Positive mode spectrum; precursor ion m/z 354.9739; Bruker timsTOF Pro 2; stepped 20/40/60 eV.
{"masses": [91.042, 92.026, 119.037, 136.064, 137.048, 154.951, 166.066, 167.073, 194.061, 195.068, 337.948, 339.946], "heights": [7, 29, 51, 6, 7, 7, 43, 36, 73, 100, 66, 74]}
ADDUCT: [M+H]+
FORMULA: C13H11BrN2O3S
PRECURSOR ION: C13H12BrN2O3S+
SMILES: NC(=O)c1ccccc1NS(=O)(=O)c1ccccc1Br
